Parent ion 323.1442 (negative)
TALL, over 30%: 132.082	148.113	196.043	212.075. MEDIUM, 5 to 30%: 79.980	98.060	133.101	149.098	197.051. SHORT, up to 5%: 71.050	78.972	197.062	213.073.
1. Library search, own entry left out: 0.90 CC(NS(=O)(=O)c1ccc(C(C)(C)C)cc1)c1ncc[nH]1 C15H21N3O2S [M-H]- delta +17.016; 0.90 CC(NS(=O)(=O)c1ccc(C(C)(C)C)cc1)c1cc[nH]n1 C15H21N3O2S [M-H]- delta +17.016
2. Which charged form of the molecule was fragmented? [M-H]-
3. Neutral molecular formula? C16H24N2O3S
4. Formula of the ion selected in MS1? C16H23N2O3S-
5. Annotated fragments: 212.075 C10H14NO2S-, 197.051 C9H11NO2S-, 196.043 C9H10NO2S-, 98.060 C5H8NO-, 79.980 H2NO2S-
6. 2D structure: C=CCNC(=O)CCNS(=O)(=O)c1ccc(C(C)(C)C)cc1
7. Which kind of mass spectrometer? Bruker timsTOF Pro 2
8. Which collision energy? 60 eV
9. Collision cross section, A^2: 185.2
